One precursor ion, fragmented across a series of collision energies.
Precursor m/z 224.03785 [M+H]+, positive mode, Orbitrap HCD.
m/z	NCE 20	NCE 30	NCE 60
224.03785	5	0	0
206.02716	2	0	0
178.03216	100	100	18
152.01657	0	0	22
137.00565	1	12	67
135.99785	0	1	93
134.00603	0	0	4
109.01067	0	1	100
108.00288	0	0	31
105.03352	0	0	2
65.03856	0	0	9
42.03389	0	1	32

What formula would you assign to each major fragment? 178.03216 C9H8NOS+; 152.01657 C7H6NOS+
Identify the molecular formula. C10H9NO3S
Structure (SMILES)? CC(C(=O)O)n1sc2ccccc2c1=O
